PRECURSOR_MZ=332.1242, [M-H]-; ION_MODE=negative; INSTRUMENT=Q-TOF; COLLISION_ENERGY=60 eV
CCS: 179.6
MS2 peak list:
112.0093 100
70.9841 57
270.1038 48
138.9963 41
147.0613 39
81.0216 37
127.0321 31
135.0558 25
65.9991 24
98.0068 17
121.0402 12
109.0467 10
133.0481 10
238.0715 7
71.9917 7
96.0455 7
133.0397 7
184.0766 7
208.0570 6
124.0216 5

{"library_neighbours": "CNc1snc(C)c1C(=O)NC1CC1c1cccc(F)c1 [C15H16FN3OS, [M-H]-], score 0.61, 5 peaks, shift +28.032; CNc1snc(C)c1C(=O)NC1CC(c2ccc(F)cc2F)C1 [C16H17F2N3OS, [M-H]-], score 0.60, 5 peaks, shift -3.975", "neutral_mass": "333.1311", "formula": "C17H20FN3OS", "groups": "amide; benzene ring; pyrrolidine; aryl fluoride", "smiles": "CNc1snc(C)c1C(=O)N1CCC(Cc2ccc(F)cc2)C1"}
